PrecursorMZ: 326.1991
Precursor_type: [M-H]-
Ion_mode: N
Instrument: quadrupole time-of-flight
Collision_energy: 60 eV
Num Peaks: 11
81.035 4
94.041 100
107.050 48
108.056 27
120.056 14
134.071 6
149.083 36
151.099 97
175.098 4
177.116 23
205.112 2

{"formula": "C18H25N5O", "smiles": "C1CN(C(C)C(=O)NCc2ccc(C)cc2)CCC1c1nnc[nH]1", "name": "N-[(4-methylphenyl)methyl]-2-[4-(4H-1,2,4-triazol-3-yl)piperidin-1-yl]propanamide"}
